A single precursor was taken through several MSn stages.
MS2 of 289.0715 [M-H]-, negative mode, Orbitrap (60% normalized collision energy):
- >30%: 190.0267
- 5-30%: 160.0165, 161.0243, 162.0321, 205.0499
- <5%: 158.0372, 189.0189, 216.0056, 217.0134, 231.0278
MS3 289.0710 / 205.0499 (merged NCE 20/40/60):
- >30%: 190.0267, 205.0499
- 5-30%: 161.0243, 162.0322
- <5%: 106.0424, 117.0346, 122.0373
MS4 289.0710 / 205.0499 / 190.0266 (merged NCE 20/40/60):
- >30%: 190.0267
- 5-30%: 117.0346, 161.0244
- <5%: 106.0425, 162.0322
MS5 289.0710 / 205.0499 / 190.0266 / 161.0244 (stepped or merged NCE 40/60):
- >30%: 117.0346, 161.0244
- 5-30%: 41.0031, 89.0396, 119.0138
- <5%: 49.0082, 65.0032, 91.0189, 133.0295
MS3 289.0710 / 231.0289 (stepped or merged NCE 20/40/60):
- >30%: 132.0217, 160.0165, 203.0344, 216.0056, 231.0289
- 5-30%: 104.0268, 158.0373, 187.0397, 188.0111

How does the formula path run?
C15H13O6-, minus C4H4O2 gives C11H9O4-, minus CH3 gives C10H6O4-, minus CHO gives C9H5O3-
C15H13O6-, minus C3H6O gives C12H7O5-
Formula	C15H14O6
Np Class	Polyketides; Naphthalenes; Naphthalenes and derivatives
Smiles	c12cc(O)cc(OC)c1c(O)c1c(c2)OC(C)(O)CC1=O
Name	O8-Demethylfonsecin B
Reported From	Aspergillus carbonarius, Aspergillus tubingensis, Aspergillus niger and others
